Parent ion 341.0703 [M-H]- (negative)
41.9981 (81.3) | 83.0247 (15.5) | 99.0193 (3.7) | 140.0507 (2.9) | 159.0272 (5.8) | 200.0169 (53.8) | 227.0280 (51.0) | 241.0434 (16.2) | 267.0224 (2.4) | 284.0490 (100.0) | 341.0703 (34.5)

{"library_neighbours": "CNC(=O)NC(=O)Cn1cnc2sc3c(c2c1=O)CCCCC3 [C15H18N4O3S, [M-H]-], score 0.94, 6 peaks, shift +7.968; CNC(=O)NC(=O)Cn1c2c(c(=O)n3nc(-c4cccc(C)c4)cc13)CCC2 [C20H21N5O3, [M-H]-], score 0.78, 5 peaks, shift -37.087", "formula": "C16H14N4O3S", "rdbe": "12", "smiles": "CNC(=O)NC(=O)Cn1cnc2sc(-c3ccccc3)cc2c1=O", "instrument": "Orbitrap ID-X", "collision_energy": "merged NCE 20/30/60"}
